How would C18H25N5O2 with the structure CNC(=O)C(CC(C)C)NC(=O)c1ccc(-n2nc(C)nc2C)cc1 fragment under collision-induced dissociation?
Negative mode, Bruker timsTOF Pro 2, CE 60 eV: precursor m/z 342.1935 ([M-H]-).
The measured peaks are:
96.0573	999	C4H6N3-
97.0038	27
112.0281	400
128.0377	72
157.0651	76
172.0880	329	C10H10N3-
